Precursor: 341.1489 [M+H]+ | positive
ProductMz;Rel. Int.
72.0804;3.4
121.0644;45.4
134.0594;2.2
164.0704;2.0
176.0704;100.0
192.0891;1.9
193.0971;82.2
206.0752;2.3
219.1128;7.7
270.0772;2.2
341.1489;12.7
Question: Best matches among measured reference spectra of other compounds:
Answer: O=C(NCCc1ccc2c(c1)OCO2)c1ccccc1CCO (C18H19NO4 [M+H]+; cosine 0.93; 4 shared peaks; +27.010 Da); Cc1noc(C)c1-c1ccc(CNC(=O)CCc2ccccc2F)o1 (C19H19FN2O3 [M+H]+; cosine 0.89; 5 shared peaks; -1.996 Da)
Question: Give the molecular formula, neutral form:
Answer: C19H20N2O4
Question: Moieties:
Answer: amide; benzene ring; furan
Question: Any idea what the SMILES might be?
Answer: Cc1noc(C)c1-c1ccc(CNC(=O)C(C)Oc2ccccc2)o1
Question: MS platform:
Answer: Orbitrap ID-X
Question: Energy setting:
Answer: NCE 20%
